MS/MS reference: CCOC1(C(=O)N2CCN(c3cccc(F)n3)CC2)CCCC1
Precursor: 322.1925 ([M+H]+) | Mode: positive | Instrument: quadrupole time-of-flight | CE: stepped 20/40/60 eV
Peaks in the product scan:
85.066 (694), 95.050 (795), 96.025 (117), 113.097 (999), 139.068 (385), 165.083 (159), 166.079 (153), 182.110 (615), 208.089 (338), 248.157 (114), 276.151 (982), 322.194 (136)
